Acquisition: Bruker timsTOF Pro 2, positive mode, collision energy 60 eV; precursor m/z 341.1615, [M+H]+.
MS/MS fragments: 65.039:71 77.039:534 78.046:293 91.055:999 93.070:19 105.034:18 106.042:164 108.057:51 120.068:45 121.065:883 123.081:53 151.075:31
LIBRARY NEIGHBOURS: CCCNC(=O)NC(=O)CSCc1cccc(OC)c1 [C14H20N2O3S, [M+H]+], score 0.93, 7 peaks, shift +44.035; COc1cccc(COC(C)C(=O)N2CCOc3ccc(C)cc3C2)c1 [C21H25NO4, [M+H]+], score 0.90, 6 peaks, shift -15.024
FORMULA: C18H20N4O3
FRAGMENTS: 121.065 C8H9O+, 91.055 C7H7+, 77.039 C6H5+
DIAGNOSTIC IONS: 91.055 = benzyl/tropylium; 77.039 = phenyl
SMILES: COc1ccc(OC)c(CN(C)c2cc(-c3nc(C)no3)ccn2)c1
